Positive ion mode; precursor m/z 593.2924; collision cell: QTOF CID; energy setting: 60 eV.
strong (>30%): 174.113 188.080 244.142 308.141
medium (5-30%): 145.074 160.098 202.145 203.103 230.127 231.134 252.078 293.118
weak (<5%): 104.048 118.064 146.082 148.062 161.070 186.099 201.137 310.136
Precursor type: [2M+Na]+. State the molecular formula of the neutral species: C13H23N3O2S. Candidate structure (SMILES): n1c(C(=O)NC(C)CS(C)=O)cc(C)n1C(C)(C)C. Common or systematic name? 1-tert-butyl-N-(1-methanesulfinylpropan-2-yl)-5-methyl-1H-pyrazole-3-carboxamide.
